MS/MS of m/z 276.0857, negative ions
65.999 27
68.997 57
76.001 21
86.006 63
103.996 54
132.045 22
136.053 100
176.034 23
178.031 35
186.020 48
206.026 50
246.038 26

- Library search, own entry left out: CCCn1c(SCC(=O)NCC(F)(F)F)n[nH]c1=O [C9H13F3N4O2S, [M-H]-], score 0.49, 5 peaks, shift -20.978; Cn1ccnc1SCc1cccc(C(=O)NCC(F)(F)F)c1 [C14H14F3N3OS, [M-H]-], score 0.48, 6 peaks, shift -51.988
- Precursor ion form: [M-H]-
- Formula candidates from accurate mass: C12H14F3NO3 (+1.4 ppm), C15H16FNOS (-2.5 ppm), C12H17F2NO2S (-6.6 ppm), C10H11F4N5 (-7.5 ppm), C18H12FNO (+9.7 ppm); 24 CHNOPSFCl formulas within 10 ppm
- Elemental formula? C12H14F3NO3
- Fragment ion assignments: 136.053 C8H8O2-, 103.996 C3F2NO-, 68.997 CF3-
- functional_groups: amide; methoxy; benzene ring; trifluoromethyl
- Structure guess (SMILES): c1(OC)cc(C(=O)NCC(F)(F)F)cc(OC)c1C
- MS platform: Bruker timsTOF Pro 2
- CE: 40 eV
- CCS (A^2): 162.6
